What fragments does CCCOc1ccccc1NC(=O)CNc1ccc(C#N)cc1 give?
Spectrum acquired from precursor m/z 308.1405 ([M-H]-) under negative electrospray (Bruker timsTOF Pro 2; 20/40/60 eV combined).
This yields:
S [above 30% of base peak]: [107.0380 [C6H5NO-]; 108.0460 [C6H6NO-]; 134.0251 [C7H4NO2-]; 308.1407 [C18H18N3O2-]]
M [5-30%]: [102.0355 [C7H4N-]; 118.0302 [C7H4NO-]; 150.0922 [C9H12NO-]; 157.0408 [C9H5N2O-]; 248.0830 [C15H10N3O-]; 266.0936 [C15H12N3O2-]]
W [below 5%]: [117.0463 [C7H5N2-]; 265.0856 [C15H11N3O2-]]
Ion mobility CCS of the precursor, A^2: 178.7
